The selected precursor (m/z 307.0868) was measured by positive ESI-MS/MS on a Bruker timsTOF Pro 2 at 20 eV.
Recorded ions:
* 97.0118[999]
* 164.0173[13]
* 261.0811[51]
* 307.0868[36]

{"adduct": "[M+H]+", "neutral_mass": "306.0787", "candidate_formulas": "C13H14N4O3S (+2.8 ppm), C11H16FN2O5P (+4.7 ppm), C20H15ClO (-5.3 ppm), C14H7FN8 (+5.7 ppm), C15H15ClN2O3 (+7.9 ppm); 66 CHNOPSFCl formulas within 10 ppm", "formula": "C13H14N4O3S", "neutral_losses": "CH2O2 (formic acid (or H2O + CO)) to 261.0811", "smiles": "s1cccc1Cn1cc(C(=O)N2CCCC2C(=O)O)nn1", "name": "(2R)-1-{1-[(thiophen-2-yl)methyl]-1H-1,2,3-triazole-4-carbonyl}pyrrolidine-2-carboxylic acid"}
